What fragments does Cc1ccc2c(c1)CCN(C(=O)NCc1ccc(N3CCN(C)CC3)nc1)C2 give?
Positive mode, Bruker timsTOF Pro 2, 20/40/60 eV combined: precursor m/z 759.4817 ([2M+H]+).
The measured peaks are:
large, >30%: m/z 380.245, 190.135
medium, 5-30%: m/z 178.135, 176.082, 323.186, 233.140
small, <5%: m/z 121.076
